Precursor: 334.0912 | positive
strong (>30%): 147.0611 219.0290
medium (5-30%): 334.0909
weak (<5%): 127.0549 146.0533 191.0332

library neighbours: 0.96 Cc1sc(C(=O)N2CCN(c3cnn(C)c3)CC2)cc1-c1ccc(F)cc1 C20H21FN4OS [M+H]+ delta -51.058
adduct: [M+H]+
candidate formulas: C17H16FNO3S (+1.3 ppm), C15H18F3NS2 (+1.9 ppm), C10H21Cl2N3O5 (-5.7 ppm); 75 CHNOPSFCl formulas within 10 ppm
formula: C17H16FNO3S
precursor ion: C17H17FNO3S+
smiles: Cc1cc(C(=O)N2CCC(C(=O)O)C2)sc1-c1ccc(F)cc1
name: 1-[5-(4-fluorophenyl)-4-methylthiophene-2-carbonyl]pyrrolidine-3-carboxylic acid
instrument: Bruker timsTOF Pro 2
collision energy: stepped 20/40/60 eV
ccs: 179.5
